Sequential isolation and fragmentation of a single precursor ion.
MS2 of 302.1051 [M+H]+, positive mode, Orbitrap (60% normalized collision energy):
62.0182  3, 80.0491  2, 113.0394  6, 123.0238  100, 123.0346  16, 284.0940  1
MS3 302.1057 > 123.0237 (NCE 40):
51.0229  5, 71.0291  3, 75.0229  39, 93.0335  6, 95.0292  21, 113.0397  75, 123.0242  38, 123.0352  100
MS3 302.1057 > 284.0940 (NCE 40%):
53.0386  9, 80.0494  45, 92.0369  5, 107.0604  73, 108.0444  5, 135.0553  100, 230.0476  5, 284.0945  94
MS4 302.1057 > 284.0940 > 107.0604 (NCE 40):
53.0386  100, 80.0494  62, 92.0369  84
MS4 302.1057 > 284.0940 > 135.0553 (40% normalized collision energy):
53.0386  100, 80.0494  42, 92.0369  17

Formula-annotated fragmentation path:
C14H13FN5O2+ -(C7H9N5O)-> C7H4FO+
C14H13FN5O2+ -(H2O)-> C14H11FN5O+
1. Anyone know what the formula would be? C14H12FN5O2
2. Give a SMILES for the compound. c1cccc(C(=O)Nc2nc3nc(C)c(C)c(=O)n3[nH]2)c1F
